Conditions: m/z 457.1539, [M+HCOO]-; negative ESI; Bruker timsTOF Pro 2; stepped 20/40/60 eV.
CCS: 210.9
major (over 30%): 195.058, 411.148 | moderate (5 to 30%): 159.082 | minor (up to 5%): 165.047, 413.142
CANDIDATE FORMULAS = C23H25ClN2O3 (+0.8 ppm), C19H29ClN4S2 (+8.4 ppm), C15H26F2N4O5S (-8.5 ppm); 164 CHNOPSFCl formulas within 10 ppm
FORMULA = C23H25ClN2O3
NEUTRAL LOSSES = CH2O2 (formic acid from the adduct) to 411.148
SMILES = CN1C(=O)CCc2cc(C(=O)NCC3(c4ccc(Cl)cc4)CCOCC3)ccc21
